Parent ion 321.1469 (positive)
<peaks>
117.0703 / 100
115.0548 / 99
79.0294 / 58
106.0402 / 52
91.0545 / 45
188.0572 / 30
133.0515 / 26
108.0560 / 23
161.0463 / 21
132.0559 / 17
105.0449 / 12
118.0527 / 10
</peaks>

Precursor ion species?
[M+H]+
Neutral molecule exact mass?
320.1386
Which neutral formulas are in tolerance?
C15H25ClO5 (+1.8 ppm), C19H19F3O (+2.6 ppm), C17H16N6O (+3.3 ppm), C7H22F2N8S2 (+6.0 ppm), C12H24F3O4P (+10.0 ppm); 46 CHNOPSFCl formulas within 10 ppm
Formula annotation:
C17H16N6O
Exercise: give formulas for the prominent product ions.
188.0572 C8H6N5O+, 133.0515 C6H5N4+, 118.0527 C7H6N2+, 117.0703 C9H9+, 115.0548 C9H7+, 91.0545 C7H7+, 79.0294 C4H3N2+
Can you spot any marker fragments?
91.0545 = benzyl/tropylium
What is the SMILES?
N(C(=O)NC1CCc2ccccc21)c1cnn(-c2ncccn2)c1
Which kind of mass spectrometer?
Bruker timsTOF Pro 2
Which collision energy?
60 eV
Collision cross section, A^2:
180.0
